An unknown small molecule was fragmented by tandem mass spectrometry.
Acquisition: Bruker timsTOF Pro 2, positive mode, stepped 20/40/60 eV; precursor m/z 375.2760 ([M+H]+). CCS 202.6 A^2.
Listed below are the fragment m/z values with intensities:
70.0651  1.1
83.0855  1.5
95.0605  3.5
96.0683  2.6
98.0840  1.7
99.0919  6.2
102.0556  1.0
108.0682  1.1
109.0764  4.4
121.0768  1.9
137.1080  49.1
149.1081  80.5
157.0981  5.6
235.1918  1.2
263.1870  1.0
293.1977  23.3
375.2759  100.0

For [M+H]+ the neutral molecule weighs 375.2760 - 1.0073 = 374.2687.
Accurate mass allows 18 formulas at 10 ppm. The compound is C21H34N4O2 (+1.5 ppm, 7 rings plus double bonds).
Assign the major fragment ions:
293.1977 C15H25N4O2+, loss of C6H10
157.0981 C7H13N2O2+, loss of C14H22N2
149.1081 C9H13N2+, loss of C12H22N2O2
137.1080 C8H13N2+, loss of C13H22N2O2
109.0764 C6H9N2+, loss of C15H26N2O2
99.0919 C5H11N2+, loss of C16H24N2O2
95.0605 C5H7N2+, loss of C16H28N2O2
Product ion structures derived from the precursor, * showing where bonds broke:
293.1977 *OCC(=O)N1CCN(Cc2c(C)nc3n2CCCC3)CC1
157.0981 *CN1CCN(C(=O)CO*)CC1
149.1081 *Cc1c(C)nc2n1CCCC2
137.1080 *c1c(C)nc2n1CCCC2
Identified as Cc1nc2n(c1CN1CCN(C(=O)COC3CCCCC3)CC1)CCCC2 (molecular formula C21H34N4O2).
